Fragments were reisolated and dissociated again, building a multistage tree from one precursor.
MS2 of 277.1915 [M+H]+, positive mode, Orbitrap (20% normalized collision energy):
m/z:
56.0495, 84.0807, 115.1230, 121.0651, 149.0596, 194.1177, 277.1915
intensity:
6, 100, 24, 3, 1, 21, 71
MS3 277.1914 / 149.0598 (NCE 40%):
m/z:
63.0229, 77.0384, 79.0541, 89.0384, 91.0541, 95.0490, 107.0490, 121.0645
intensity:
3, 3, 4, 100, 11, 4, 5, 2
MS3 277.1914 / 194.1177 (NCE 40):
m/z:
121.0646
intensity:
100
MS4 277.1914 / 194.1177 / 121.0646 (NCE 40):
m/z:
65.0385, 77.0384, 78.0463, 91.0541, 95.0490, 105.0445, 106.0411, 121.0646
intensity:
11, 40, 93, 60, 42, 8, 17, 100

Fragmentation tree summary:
C16H25N2O2+, minus C7H16N2 gives C9H9O2+
C16H25N2O2+, minus C5H9N gives C11H16NO2+, minus C3H7NO gives C8H9O+
Formula: C16H24N2O2
Smiles: COc1ccc(CCC(=O)N(C)C2CCNCC2)cc1
